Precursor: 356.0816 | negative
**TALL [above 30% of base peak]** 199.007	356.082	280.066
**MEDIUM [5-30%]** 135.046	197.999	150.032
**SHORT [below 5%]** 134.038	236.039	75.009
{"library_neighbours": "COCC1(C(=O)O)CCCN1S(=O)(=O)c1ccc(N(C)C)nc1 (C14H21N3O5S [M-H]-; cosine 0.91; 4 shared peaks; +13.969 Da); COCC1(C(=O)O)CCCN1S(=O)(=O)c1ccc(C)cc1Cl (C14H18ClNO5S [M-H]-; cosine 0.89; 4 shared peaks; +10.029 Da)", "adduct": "[M-H]-", "formula": "C15H19NO7S", "fragments": "280.066 C13H14NO4S-, 199.007 C8H7O4S-, 197.999 C8H6O4S-, 135.046 C8H7O2-", "smiles": "COCC1(C(=O)O)CCCN1S(=O)(=O)c1cccc2c1OCCO2", "instrument": "Bruker timsTOF Pro 2", "collision_energy": "20 eV", "ccs": "171.0"}
